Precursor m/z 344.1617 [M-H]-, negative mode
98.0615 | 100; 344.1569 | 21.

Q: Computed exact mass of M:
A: 345.1689
Q: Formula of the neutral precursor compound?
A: C18H23N3O4
Q: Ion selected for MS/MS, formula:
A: C18H22N3O4-
Q: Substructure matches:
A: amide, lactam, benzene ring
Q: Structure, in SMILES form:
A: CC1(C(=O)NC2CC(=O)N(CCOc3ccccc3)C2)CCNC1=O
Q: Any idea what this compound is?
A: 3-methyl-2-oxo-N-[5-oxo-1-(2-phenoxyethyl)pyrrolidin-3-yl]pyrrolidine-3-carboxamide
Q: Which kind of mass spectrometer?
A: Bruker timsTOF Pro 2
Q: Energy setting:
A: 20/40 eV combined
Q: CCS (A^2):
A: 185.6
